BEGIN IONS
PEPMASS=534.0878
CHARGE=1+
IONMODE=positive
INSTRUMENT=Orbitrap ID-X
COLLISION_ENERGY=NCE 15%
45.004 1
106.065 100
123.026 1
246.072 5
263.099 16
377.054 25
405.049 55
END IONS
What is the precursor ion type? [M+H]+. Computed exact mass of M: 533.0808. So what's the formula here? C23H15F8N3OS. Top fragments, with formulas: 405.049 C17H11F6N2OS+; 377.054 C16H11F6N2S+; 263.099 C14H13F2N2O+; 246.072 C14H10F2NO+; 106.065 C7H8N+.
